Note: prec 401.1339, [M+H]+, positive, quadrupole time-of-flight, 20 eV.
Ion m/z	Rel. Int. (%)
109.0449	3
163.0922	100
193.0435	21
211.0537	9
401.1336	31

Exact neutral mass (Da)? 400.1257. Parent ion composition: C21H22FN2O3S+. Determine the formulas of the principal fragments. 211.0537 C9H11N2O2S+; 193.0435 C9H9N2OS+; 163.0922 C11H12F+; 109.0449 C7H6F+. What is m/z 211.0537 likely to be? C9H11N2O2S+. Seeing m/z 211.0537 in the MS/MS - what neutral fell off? C12H11FO. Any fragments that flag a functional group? 109.0449 = fluorobenzyl. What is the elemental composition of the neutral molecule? C21H21FN2O3S. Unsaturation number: 12. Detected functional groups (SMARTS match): ester, benzene ring, thiophene, pyrimidine, aryl fluoride. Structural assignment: Cc1sc2nc(COC(=O)C3(c4ccccc4F)CCCC3)[nH]c(=O)c2c1C.
